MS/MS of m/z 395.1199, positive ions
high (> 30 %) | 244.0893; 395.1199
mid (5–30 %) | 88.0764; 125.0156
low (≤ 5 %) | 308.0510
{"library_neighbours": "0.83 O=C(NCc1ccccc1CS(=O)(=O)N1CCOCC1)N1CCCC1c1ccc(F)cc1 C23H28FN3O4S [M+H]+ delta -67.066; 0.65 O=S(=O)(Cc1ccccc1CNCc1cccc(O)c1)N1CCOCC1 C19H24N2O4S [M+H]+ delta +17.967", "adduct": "[M+H]+", "candidate_formulas": "C19H23ClN2O3S (+2.1 ppm), C13H24F2O9S (+4.3 ppm), C11H20Cl2N10O2 (-5.5 ppm), C22H16F6 (-7.6 ppm), C15H19ClN8OS (+8.9 ppm); 186 CHNOPSFCl formulas within 10 ppm", "formula": "C19H23ClN2O3S", "diagnostic_ions": "125.0156 = chlorobenzyl", "smiles": "O=S(=O)(Cc1cccc(Cl)c1)NCC(c1ccccc1)N1CCOCC1", "name": "1-(3-chlorophenyl)-N-[2-(morpholin-4-yl)-2-phenylethyl]methanesulfonamide", "instrument": "Bruker timsTOF Pro 2", "collision_energy": "20 eV", "ccs": "184.9"}
